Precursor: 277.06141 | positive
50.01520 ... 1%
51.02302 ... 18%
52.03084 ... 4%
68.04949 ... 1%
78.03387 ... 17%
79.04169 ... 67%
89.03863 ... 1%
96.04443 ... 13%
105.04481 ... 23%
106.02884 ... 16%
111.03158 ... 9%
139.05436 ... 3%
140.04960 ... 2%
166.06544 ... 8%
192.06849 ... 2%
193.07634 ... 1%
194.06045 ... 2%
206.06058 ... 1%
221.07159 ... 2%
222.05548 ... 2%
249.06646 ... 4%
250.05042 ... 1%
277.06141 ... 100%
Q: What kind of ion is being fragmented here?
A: [M+H]+
Q: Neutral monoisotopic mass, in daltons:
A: 276.0535
Q: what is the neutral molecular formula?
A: C16H8N2O3
Q: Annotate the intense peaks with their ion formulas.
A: 249.06646 C15H9N2O2+; 79.04169 C5H5N+; 78.03387 C5H4N+
Q: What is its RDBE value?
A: 14
Q: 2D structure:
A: O=C1c2ccccc2C(=O)c2oc(-c3cccnc3)nc21
Q: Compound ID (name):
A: SJB3-019A
Q: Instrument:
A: Orbitrap ID-X, MSn scans merged into one pseudo-MS2
Q: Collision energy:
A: stepped or merged NCE 20/40/60
